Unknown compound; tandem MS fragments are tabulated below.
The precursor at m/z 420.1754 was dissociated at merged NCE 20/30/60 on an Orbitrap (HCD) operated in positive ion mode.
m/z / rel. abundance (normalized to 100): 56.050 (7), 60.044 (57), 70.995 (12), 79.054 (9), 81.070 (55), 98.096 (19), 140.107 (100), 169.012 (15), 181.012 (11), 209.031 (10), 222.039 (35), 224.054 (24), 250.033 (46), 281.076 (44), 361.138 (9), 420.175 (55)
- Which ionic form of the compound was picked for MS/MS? [M+H]+
- So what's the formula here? C21H26FN3O3S
- Annotated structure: COc1ccc(-c2nc(C)c(C(=O)N(C)C3CCC(NC(C)=O)CC3)s2)c(F)c1
